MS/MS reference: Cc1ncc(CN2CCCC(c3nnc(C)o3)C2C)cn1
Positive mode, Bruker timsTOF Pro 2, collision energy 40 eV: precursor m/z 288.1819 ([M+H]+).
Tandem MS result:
#m/z (Th)	RA
80.0500	831
82.0656	27
96.0812	43
97.0772	36
107.0613	1000
109.0770	182
111.0561	53
124.0880	201
125.0722	24
137.0719	120
138.1033	39
139.0878	954
140.1195	24
162.1035	42
165.1039	25
180.1136	45
